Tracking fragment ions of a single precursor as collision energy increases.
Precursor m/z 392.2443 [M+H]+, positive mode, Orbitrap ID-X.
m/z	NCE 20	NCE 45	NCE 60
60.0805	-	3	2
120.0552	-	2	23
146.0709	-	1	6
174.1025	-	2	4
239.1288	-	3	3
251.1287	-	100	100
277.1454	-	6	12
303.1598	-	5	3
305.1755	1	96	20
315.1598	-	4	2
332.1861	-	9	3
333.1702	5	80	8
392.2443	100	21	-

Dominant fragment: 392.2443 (C23H30N5O+) at low energy, 251.1287 (C15H15N4+) at high energy.
Q: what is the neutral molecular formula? C23H29N5O
Known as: 1-[2-(2,4-DIMETHYLPHENYL)PYRAZOLO[1,5-A]PYRAZIN-4-YL]-N-(PROPAN-2-YL)PIPERIDINE-4-CARBOXAMIDE
Please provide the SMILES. Cc1ccc(-c2cc3c(N4CCC(C(=O)NC(C)C)CC4)nccn3n2)c(C)c1
